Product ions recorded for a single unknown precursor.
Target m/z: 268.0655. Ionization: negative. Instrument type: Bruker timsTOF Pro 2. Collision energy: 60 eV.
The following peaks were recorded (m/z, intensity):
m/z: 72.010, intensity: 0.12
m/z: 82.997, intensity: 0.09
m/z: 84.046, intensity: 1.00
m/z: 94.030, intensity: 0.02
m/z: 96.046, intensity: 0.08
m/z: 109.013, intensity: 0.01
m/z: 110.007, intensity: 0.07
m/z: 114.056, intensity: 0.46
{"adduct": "[M-H]-", "formula": "C12H15NO4S", "groups": "carboxylic acid, amide, thiophene", "smiles": "O=C(O)CC(NC(=O)C1CCCO1)c1cccs1", "name": "3-[(oxolan-2-yl)formamido]-3-(thiophen-2-yl)propanoic acid"}
